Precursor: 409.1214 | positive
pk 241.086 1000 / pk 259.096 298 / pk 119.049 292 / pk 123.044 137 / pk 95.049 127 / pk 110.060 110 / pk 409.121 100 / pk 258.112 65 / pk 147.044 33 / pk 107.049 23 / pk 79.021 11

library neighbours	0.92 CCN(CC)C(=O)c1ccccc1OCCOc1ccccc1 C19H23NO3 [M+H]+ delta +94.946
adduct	[M+H]+
formula	C22H20N2O4S
smiles	O=C(NC(=S)Nc1ccccc1O)c1ccccc1OCCOc1ccccc1
instrument	Orbitrap ID-X
collision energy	NCE 20%
